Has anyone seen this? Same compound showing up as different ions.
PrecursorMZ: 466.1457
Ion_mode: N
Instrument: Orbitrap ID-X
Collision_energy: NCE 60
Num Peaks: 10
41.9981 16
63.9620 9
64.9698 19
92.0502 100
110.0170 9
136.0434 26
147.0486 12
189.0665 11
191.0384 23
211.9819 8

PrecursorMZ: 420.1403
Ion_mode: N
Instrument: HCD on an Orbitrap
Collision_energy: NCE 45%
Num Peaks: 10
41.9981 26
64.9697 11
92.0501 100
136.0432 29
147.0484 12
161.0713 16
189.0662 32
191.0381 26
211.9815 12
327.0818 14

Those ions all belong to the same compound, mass 421.1475 from 466.1457 as [M+HCOO]-; 421.1476 from 420.1403 as [M-H]-.
From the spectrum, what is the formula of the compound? C20H24FN3O4S
Can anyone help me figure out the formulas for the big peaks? from the [M+HCOO]- precursor, 189.0665 C10H9N2O2-, 136.0434 C4H10NO2S-, 92.0502 C6H6N-, 64.9698 HO2S-, 41.9981 CNO-
Compound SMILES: CCN(CC)S(=O)(=O)c1cc(C(=O)NC(C)C(=O)Nc2ccccc2)ccc1F
